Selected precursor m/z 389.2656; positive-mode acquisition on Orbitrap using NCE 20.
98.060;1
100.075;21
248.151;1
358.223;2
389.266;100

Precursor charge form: [M+H]+
Which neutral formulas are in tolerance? C20H32N6O2 (-0.9 ppm), C11H34FN10O2P (-1.2 ppm), C15H33ClN10 (+1.3 ppm), C17H33FN6O3 (-3.8 ppm), C25H37FS (-4.3 ppm); 18 CHNOPSFCl formulas within 5 ppm
Give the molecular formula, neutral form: C20H32N6O2
Peak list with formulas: 100.075 C5H10NO+
Peaks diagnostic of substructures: 100.075 = methylene-morpholinium
Translate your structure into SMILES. CN1CC(c2ccnc(N)n2)C2(C1)CN(C(=O)C(C)(C)CN1CCOCC1)C2
